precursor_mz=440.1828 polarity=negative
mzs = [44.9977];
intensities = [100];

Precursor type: [M+HCOO]-. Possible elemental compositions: C22H25N3O4 (+0.2 ppm), C14H26F5N3O4 (+0.6 ppm), C15H30F4NO4P (-0.7 ppm), C20H27F2N3OS (+0.8 ppm), C16H31Cl2N5O2 (-2.2 ppm); 43 CHNOPSFCl formulas within 5 ppm. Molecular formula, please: C22H25N3O4. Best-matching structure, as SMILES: c12cc(CNC(=O)NC3CCN(C(=O)c4ccccc4)CC3)ccc1OCCO2. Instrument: Orbitrap ID-X. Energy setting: NCE 60.
